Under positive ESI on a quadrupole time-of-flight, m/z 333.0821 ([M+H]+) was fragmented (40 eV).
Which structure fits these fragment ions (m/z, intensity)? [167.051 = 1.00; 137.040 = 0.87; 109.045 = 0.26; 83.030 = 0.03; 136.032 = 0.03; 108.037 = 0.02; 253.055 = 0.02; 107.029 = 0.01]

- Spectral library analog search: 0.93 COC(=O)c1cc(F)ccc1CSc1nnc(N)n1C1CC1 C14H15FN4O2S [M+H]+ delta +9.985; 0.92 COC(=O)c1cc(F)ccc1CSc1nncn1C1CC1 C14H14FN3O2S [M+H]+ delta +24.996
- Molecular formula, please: C15H13FN4O2S
- Exercise: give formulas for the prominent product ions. 167.051 C9H8FO2+; 137.040 C8H6FO+; 109.045 C7H6F+
- Which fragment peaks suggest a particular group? 109.045 = fluorobenzyl
- Groups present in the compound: ester, methoxy, thioether, benzene ring, pyrazole, pyrimidine, aryl fluoride
- Best-matching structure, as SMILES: COC(=O)c1ccc(F)c(CSc2ncnc3c2cnn3C)c1
- Identify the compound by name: methyl 4-fluoro-3-[({1-methyl-1H-pyrazolo[3,4-d]pyrimidin-4-yl}sulfanyl)methyl]benzoate
